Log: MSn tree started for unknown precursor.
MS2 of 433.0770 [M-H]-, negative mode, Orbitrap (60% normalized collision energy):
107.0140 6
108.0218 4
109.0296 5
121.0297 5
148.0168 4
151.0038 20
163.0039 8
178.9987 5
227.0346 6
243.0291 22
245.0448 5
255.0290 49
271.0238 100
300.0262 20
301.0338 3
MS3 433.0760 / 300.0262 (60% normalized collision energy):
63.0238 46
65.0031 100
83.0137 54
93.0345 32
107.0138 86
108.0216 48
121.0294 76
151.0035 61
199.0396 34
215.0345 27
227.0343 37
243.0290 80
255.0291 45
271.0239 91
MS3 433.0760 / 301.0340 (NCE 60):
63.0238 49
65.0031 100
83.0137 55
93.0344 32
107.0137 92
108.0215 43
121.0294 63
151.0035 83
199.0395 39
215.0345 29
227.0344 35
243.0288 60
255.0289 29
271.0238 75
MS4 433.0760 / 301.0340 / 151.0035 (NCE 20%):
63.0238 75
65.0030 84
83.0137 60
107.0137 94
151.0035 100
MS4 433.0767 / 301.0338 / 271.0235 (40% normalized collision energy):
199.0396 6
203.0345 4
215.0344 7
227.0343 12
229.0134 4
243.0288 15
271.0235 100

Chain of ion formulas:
C20H17O11-, minus C5H9O4 gives C15H8O7-
C20H17O11-, minus C5H8O4 gives C15H9O7-, minus CH2O gives C14H7O6-
Proposed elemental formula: C20H18O11
Molecule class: Phenylpropanoids and polyketides > Flavonoids > Flavonoid glycosides
npclassifier: Shikimates and Phenylpropanoids / Flavonoids / Flavonols
Compound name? Avicularin
Assigned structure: O=c1c(OC2OC(CO)C(O)C2O)c(-c2ccc(O)c(O)c2)oc2cc(O)cc(O)c12
Reported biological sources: Psidium guajava, Polygonum aviculare and others
